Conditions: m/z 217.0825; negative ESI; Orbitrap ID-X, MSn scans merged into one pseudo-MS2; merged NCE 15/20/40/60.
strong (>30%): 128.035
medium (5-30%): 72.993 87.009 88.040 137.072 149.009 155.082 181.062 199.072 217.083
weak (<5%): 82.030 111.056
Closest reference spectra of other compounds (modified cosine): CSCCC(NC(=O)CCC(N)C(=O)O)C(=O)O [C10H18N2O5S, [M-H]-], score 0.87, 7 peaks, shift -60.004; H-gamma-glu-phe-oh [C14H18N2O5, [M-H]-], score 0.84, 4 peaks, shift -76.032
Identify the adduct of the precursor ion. [M-H]-
Possible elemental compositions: C11H19ClS (+0.8 ppm), C8H14N2O5 (-2.3 ppm), C9H15FN2OS (+4.0 ppm), C14H12F2 (-4.3 ppm)
Suggest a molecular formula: C8H14N2O5
Structure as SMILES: CC(NC(=O)CCC(N)C(=O)O)C(=O)O
Which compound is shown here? Gamma-Glutamylalanine
